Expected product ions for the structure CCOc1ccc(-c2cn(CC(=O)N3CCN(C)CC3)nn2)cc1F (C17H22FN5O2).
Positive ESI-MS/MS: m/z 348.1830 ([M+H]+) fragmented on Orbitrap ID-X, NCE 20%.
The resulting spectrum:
320.1766	482
277.1347	252
153.0709	641
141.1022	542
101.1073	264
99.0916	999
98.0838	471
57.0573	724
